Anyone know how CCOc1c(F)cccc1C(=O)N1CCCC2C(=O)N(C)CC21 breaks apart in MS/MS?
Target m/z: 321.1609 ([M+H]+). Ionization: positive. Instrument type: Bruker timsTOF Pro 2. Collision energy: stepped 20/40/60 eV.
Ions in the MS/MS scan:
- w (0-5%): 109.0452 111.0607
- m (5-30%): 83.0295 91.0545 111.0244 149.0400 321.1616
- s (30-100%): 139.0195 139.0559 167.0509
Collision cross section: 171.5
